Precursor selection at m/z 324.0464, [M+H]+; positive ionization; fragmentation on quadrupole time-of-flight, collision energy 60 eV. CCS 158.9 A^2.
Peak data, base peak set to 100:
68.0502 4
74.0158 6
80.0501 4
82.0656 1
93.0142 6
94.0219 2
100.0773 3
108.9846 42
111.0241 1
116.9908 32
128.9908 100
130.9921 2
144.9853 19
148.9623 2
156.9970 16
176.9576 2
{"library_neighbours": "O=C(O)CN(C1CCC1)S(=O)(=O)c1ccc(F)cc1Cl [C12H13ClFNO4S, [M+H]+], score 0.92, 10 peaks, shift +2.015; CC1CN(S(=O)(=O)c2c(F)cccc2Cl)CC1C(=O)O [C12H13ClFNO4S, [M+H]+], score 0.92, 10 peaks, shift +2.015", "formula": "C12H15ClFNO4S", "precursor_ion": "C12H16ClFNO4S+", "fragments": "128.9908 C6H3ClF+; 93.0142 C6H2F+; 68.0502 C4H6N+", "groups": "alcohol, methoxy, sulfonamide, benzene ring, pyrrolidine, aryl fluoride, aryl chloride", "smiles": "C1C(OC)CN(S(=O)(=O)c2ccc(F)cc2Cl)C1CO", "name": "[(2S,4R)-1-(2-chloro-4-fluorobenzenesulfonyl)-4-methoxypyrrolidin-2-yl]methanol"}
